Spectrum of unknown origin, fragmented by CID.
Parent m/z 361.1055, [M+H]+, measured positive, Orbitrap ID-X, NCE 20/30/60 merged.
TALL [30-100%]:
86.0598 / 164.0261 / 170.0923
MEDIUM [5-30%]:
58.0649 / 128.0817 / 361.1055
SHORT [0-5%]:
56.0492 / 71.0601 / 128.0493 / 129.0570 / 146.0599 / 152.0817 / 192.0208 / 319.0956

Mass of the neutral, [M+H]+ basis: 361.1055 - 1.0073 = 360.0982 Da
At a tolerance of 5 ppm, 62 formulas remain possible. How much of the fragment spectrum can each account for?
C15H13FN6O4 0.0 ppm, 100%
C12H18Cl2N8O +0.4 ppm, 100%
C17H17ClN4O3 -1.9 ppm, 100%
C18H12N6O3 +3.2 ppm, 100%
Fragment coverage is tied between C17H17ClN4O3 and C18H12N6O3; the assignment is C17H17ClN4O3 (-1.9 ppm, RDBE 11).
Reading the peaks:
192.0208 C10H7ClNO+, loss of C7H11N3O2
170.0923 C7H12N3O2+, loss of C10H6ClNO
164.0261 C9H7ClN+, loss of C8H11N3O3
128.0817 C5H10N3O+, loss of C12H8ClNO2
86.0598 C4H8NO+, loss of C13H10ClN3O2
58.0649 C3H8N+, loss of C14H10ClN3O3
These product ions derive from Cc1nc(C2CN(C(=O)Cc3c[nH]c4ccc(Cl)cc34)CCO2)no1, molecular formula C17H17ClN4O3.
